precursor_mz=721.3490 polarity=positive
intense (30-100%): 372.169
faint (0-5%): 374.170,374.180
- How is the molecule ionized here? [2M+Na]+
- Assigned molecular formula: C21H23N3O2
- Instrument: Bruker timsTOF Pro 2
- Energy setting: 20 eV
- CCS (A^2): 264.1
